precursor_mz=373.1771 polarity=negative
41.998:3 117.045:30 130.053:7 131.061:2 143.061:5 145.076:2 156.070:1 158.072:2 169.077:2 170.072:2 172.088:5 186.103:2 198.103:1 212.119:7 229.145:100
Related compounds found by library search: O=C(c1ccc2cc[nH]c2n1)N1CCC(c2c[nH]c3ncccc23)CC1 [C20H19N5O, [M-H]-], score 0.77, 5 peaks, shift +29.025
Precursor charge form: [M-H]-
Assigned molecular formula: C21H22N6O
Molecular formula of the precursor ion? C21H21N6O-
What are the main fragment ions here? 229.145 C13H17N4-; 212.119 C13H14N3-; 117.045 C7H5N2-
Notable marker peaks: 41.998 = cyanate
Class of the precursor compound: Benzene and substituted derivatives / N-phenylureas
Resolved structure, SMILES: CN1CCC(NC(=O)Nc2ccc(C#N)cc2)CC1c1nc2ccccc2[nH]1
Which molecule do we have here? Glasdegib
Instrument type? Orbitrap ID-X
CE: 60% (normalized)
